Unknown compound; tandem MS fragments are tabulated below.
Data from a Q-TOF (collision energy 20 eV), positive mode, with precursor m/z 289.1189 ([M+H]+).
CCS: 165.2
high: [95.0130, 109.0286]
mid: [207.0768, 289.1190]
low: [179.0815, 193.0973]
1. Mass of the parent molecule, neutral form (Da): 288.1110
2. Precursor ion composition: C15H17N2O4+
3. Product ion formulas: 207.0768 C10H11N2O3+; 109.0286 C6H5O2+; 95.0130 C5H3O2+
4. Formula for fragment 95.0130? C5H3O2+
5. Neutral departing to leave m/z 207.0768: C5H6O
6. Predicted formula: C15H16N2O4
7. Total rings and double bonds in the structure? 9
8. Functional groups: amide; piperazine; furan
9. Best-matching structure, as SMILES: Cc1ccoc1C(=O)N1CCN(C(=O)c2ccoc2)CC1
